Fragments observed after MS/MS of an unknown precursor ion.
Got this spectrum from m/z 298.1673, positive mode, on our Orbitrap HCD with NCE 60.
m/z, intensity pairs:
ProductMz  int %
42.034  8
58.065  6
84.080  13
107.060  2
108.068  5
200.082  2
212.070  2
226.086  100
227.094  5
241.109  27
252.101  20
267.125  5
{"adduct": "[M+H]+", "formula": "C16H19N5O", "smiles": "CN1CCN(c2cc3c(nn2)Oc2ccccc2N3C)CC1", "name": "Pipofezine"}
